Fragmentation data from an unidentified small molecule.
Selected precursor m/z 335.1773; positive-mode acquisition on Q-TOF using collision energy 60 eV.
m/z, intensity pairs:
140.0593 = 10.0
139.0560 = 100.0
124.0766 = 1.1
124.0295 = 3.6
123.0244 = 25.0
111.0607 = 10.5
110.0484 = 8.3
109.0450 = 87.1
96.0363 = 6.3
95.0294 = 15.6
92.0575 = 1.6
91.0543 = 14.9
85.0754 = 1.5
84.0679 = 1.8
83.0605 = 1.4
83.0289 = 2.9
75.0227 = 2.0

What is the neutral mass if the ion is [M+H]+? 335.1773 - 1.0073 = 334.1700 Da.
Elemental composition C18H23FN2O3 (+2.3 ppm, RDBE 8), picked from 40 formulas within 10 ppm.
Here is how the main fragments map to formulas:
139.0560 C8H8FO+, loss of C10H16N2O2
123.0244 C7H4FO+, loss of C11H20N2O2
111.0607 C7H8F+, loss of C11H16N2O3
109.0450 C7H6F+, loss of C11H18N2O3; fluorobenzyl
95.0294 C6H4F+, loss of C12H20N2O3
91.0543 C7H7+, loss of C11H17FN2O3; benzyl/tropylium
Fragment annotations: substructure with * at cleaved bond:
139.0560 *C(=O)C(*)c1ccc(F)cc1
111.0607 *C(*)c1ccc(F)cc1
109.0450 *C(*)c1ccc(F)cc1
95.0294 *c1ccc(F)cc1
Conclusion: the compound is COC(=O)C(c1ccc(F)cc1)N1CCN(C(=O)C2CCC2)CC1, formula C18H23FN2O3.
